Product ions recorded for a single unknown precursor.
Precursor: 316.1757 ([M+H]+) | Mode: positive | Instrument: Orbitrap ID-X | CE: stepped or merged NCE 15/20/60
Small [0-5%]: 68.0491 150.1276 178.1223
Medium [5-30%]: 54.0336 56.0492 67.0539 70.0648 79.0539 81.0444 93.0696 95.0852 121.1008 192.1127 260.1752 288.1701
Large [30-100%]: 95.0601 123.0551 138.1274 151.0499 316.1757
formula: C16H21N5O2
groups: amide, pyrrolidine
smiles: n12cc(C)[nH]c(=O)c1c(C(=O)N1CCCC1C1CCCC1)nn2
